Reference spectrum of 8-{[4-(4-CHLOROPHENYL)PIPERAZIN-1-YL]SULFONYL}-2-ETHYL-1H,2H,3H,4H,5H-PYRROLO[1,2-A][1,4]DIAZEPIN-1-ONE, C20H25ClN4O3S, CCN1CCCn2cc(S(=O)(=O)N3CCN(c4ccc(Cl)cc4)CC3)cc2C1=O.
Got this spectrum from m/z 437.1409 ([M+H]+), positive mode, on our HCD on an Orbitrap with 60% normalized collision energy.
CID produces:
Peak | MZ | Relative intensity (%) | annotation
1 | 56.049 | 5 | C3H6N+
2 | 154.042 | 100 | C8H9ClN+
3 | 193.097 | 9 | 
4 | 195.068 | 3 | C10H12ClN2+
5 | 196.076 | 5 | 
6 | 241.064 | 9 | C10H13N2O3S+
